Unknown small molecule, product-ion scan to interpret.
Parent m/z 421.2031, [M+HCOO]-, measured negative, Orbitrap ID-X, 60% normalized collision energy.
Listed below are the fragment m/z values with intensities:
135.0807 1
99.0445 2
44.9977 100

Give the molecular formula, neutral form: C22H29FO4
Structure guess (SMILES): CC(=O)C1(O)CCC2C3CC(C)C4=CC(=O)C=CC4(C)C3(F)C(O)CC21C
Molecule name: fluorometholone
